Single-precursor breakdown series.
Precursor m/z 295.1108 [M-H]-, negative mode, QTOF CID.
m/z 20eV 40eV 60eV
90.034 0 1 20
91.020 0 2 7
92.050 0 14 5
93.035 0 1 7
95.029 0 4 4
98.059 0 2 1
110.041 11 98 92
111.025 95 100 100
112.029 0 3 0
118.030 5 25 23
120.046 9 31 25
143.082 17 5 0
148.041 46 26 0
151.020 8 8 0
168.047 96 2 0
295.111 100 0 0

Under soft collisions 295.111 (C14H16FN2O4-) leads; under hard collisions 111.025 (C6H4FO-) leads.
1. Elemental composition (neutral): C14H17FN2O4
2. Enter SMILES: C(Oc1ccccc1F)C(=O)N1CCC(O)(C(N)=O)CC1
